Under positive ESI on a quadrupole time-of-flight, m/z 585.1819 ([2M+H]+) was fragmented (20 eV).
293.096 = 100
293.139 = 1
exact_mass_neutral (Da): 292.0882. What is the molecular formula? C14H16N2O3S.
